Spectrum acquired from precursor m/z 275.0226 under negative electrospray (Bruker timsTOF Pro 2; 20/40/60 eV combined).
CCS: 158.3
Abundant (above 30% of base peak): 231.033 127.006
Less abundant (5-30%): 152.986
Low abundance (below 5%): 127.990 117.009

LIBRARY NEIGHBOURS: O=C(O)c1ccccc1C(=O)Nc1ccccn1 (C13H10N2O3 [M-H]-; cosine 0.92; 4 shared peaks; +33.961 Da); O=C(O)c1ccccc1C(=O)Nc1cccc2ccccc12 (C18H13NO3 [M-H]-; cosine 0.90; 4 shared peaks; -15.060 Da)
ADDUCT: [M-H]-
NEUTRAL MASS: 276.0302
FORMULA: C13H9ClN2O3
FRAGMENTS: 231.033 C12H8ClN2O-; 152.986 C6H2ClN2O-; 127.006 C5H4ClN2-
GROUPS: carboxylic acid, amide, benzene ring, pyridine, aryl chloride
SMILES: O=C(O)c1ccccc1C(=O)Nc1ccc(Cl)cn1
